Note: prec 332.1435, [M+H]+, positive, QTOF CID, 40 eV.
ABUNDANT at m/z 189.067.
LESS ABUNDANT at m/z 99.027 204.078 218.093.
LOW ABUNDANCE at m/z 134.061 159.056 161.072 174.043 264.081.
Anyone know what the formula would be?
C17H21N3O2S
Annotated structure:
COC(=O)c1cnc2c(CN3CCSCC3C3CC3)cccn12
